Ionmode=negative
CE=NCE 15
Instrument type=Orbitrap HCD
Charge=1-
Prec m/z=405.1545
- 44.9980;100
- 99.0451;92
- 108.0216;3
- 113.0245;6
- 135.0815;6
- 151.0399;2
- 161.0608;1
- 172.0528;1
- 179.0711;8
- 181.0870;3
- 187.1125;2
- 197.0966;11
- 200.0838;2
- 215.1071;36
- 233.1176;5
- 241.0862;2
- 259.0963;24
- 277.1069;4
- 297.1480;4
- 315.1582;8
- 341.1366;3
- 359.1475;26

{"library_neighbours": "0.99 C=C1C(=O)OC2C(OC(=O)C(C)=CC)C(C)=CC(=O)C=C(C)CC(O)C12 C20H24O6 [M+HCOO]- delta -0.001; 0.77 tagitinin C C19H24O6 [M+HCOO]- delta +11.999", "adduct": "[M+HCOO]-", "neutral_mass": "360.1573", "candidate_formulas": "C14H25N4O5P (+0.1 ppm), C10H26Cl2N8O2 (+2.0 ppm), C20H24O6 (-2.8 ppm), C13H24N6O4S (-4.7 ppm); 39 CHNOPSFCl formulas within 5 ppm", "formula": "C20H24O6", "precursor_ion": "C21H25O8-", "class": "Lipids and lipid-like molecules > Prenol lipids > Terpene lactones", "groups": "ester, lactone, ketone, alcohol", "smiles": "C=C1C(=O)OC2CC(C)=CC(=O)C=C(C)C(OC(=O)C(C)=CC)C(O)C12"}
